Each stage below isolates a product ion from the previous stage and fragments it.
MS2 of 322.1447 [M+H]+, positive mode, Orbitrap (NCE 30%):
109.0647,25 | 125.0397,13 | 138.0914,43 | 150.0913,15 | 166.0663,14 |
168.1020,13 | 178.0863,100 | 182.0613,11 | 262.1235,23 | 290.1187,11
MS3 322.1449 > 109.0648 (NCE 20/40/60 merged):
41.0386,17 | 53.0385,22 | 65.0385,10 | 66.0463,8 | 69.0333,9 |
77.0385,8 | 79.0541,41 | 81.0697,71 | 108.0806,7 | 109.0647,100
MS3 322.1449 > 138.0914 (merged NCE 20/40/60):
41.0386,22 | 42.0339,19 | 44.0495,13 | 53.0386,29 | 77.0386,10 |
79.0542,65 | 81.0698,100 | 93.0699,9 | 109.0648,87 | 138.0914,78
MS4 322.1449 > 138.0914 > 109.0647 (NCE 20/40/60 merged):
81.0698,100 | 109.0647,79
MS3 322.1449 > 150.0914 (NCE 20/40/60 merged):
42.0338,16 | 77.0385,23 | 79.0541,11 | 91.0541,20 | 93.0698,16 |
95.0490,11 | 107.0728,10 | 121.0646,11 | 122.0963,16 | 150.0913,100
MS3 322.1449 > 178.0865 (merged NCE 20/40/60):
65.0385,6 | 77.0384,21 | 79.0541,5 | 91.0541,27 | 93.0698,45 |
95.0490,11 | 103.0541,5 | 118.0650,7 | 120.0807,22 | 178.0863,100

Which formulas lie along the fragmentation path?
C17H21FNO4+ -(C10H12FNO3)-> C7H9O+
C17H21FNO4+ -(C9H9FO3)-> C8H12NO+ -(CH3N)-> C7H9O+
C17H21FNO4+ -(C8H9FO3)-> C9H12NO+
C17H21FNO4+ -(C7H9FO2)-> C10H12NO2+
Which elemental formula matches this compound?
C17H20FNO4
Putative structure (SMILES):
COC(=O)C1CC12CCN(C(=O)COc1ccc(F)cc1)CC2
